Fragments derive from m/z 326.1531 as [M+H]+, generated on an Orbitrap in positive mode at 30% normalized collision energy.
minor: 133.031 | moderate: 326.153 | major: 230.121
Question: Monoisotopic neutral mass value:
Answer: 325.1460
Question: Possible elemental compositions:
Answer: C15H23N3O3S (-0.6 ppm), C13H25FNO5P (+1.2 ppm), C18H19F4N (+1.4 ppm); 18 CHNOPSFCl formulas within 5 ppm
Question: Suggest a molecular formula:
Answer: C15H23N3O3S
Question: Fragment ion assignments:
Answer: 230.121 C11H20NO2S+, 133.031 C5H9O2S+
Question: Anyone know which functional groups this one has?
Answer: sulfone; tertiary amine; piperidine; pyrimidine
Question: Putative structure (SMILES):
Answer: O=S1(=O)CCC(CN2CCC(COc3ncccn3)CC2)C1
